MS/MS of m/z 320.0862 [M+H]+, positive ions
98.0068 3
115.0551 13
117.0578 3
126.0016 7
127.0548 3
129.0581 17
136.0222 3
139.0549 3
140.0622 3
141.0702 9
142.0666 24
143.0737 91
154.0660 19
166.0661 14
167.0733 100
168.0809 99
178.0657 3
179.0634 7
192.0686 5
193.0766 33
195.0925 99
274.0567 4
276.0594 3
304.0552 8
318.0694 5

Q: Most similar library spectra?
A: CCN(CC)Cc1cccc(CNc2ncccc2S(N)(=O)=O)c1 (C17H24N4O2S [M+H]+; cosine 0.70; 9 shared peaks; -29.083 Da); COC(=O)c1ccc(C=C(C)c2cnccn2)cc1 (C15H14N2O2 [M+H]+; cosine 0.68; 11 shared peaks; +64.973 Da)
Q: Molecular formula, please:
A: C18H13N3OS
Q: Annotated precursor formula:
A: C18H14N3OS+
Q: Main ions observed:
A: 304.0552 C17H10N3OS+; 168.0809 C12H10N+; 167.0733 C12H9N+; 166.0661 C12H8N+; 154.0660 C11H8N+; 139.0549 C11H7+; 129.0581 C9H7N+
Q: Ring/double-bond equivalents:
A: 14
Q: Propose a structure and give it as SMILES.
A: CC(=Cc1ccc2cnccc2c1)c1nc2sccc2c(=O)[nH]1
Q: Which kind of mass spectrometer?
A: Bruker timsTOF Pro 2
Q: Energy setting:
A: 60 eV
Q: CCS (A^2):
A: 184.1
